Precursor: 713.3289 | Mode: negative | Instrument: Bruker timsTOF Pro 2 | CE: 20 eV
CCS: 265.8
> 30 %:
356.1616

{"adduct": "[2M-H]-", "formula": "C19H23N3O4", "rdbe": "10"}
